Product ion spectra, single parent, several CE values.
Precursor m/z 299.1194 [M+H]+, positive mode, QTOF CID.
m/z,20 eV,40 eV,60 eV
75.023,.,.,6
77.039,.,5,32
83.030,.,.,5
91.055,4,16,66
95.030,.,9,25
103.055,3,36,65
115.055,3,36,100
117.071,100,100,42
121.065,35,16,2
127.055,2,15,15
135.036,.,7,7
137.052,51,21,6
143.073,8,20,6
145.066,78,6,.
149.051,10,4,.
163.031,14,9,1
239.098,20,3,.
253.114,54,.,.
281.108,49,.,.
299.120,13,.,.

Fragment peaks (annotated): 281.108 C17H14FN2O+, 253.114 C16H14FN2+, 163.031 C8H4FN2O+, 149.051 C8H6FN2+, 137.052 C7H6FN2+, 95.030 C6H4F+, 91.055 C7H7+, 77.039 C6H5+
From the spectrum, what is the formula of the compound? C17H15FN2O2
Annotation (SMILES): OC(Cc1ccccc1)Cc1nc(-c2ccc(F)cc2)no1
